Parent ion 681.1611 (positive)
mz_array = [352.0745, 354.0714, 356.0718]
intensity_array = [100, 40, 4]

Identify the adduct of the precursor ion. [2M+Na]+. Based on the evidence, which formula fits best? C15H20ClNO3S. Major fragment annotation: 352.0745 C15H20ClNNaO3S+. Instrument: Bruker timsTOF Pro 2. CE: 40 eV. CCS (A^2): 235.2.
